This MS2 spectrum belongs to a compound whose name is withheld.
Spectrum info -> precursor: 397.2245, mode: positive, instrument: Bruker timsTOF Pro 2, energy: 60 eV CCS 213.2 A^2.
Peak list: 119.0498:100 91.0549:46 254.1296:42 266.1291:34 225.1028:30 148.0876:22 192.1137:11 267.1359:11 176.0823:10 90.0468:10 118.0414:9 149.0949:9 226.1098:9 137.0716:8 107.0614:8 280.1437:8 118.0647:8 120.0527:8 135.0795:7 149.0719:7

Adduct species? [M+H]+
Suggest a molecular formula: C22H28N4O3
Write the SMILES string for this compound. c1(C)nc(N2CCOCC2)ccc1NC(=O)c1cccc(CN2CCOCC2)c1
